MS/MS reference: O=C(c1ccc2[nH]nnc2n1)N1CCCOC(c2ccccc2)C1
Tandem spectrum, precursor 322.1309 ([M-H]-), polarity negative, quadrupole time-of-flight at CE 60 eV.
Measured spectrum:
89.014[100%]; 90.022[45%]; 91.030[24%]; 116.050[6%] = C8H6N-; 118.066[29%] = C8H8N-;
119.025[3%]
CCS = 177.1
